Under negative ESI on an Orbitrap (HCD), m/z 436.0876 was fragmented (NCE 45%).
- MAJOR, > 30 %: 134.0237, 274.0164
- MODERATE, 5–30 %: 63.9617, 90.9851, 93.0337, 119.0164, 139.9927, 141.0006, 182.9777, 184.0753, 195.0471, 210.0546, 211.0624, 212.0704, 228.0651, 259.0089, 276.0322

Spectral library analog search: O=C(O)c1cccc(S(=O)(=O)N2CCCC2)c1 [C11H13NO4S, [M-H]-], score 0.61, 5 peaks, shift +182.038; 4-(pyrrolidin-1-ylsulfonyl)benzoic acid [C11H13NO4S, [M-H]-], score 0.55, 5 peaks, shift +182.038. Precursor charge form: [M-H]-. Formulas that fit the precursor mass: C22H17FN3O4P (+1.8 ppm), C14H27ClF2N3O2PS2 (+2.3 ppm), C15H27Cl2FNO6P (+2.7 ppm), C14H23Cl2F2N3O6 (+3.8 ppm), C20H23NO6S2 (-4.1 ppm); 132 CHNOPSFCl formulas within 5 ppm. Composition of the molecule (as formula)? C20H23NO6S2. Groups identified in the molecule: amide; sulfone; benzene ring. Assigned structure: CC(C)Oc1ccccc1NC(=O)c1ccc(S(=O)(=O)C2CCS(=O)(=O)C2)cc1.
